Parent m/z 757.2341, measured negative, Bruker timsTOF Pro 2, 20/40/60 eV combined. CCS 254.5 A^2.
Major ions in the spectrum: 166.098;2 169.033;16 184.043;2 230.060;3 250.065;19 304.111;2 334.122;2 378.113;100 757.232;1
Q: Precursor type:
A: [2M-H]-
Q: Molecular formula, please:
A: C17H21N3O5S
Q: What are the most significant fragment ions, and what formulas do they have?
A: 378.113 C17H20N3O5S-; 230.060 C8H12N3O3S-
Q: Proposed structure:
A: O=S(=O)(Nc1ccn(C2CCOCC2)n1)c1ccc(CC)c(C(=O)O)c1
